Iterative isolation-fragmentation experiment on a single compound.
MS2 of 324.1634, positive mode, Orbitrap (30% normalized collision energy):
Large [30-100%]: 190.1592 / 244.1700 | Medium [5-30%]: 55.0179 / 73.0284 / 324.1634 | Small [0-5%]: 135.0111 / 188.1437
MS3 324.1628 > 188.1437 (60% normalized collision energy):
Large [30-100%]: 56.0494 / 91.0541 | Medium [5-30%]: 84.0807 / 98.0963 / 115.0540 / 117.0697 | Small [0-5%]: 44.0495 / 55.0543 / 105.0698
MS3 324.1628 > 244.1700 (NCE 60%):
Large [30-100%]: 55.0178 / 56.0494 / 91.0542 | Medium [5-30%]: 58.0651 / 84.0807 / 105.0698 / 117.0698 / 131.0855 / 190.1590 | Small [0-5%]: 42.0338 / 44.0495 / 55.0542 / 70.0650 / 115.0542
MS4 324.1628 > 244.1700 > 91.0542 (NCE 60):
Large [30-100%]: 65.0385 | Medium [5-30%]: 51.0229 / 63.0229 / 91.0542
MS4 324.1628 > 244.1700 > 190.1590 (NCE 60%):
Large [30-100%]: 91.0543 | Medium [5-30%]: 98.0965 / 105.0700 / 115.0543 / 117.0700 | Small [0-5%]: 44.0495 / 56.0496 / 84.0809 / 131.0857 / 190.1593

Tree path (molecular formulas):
C17H26NO3S+ -(C4H8O3S)-> C13H18N+
C17H26NO3S+ -(CH4O2S)-> C16H22NO+ -(C9H15NO)-> C7H7+
C17H26NO3S+ -(CH4O2S)-> C16H22NO+ -(C3H2O)-> C13H20N+
What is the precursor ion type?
[M+H]+
Which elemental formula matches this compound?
C17H25NO3S
Any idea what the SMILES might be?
CS(=O)(=O)CCC(=O)N1CCC(CCc2ccccc2)CC1
